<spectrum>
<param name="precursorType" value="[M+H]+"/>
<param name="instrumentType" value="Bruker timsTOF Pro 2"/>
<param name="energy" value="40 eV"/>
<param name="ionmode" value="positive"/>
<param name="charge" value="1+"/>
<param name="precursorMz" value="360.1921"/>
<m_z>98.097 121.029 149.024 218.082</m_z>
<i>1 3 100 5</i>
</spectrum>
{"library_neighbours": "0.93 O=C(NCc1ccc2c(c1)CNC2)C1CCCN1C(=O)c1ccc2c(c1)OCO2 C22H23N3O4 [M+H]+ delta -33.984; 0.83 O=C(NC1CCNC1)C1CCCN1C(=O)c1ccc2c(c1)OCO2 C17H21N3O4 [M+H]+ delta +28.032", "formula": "C19H25N3O4", "smiles": "O=C(NCCC1CCNC1)C1CCCN1C(=O)c1ccc2c(c1)OCO2", "name": "1-(1,3-dioxaindane-5-carbonyl)-N-[2-(pyrrolidin-3-yl)ethyl]pyrrolidine-2-carboxamide"}
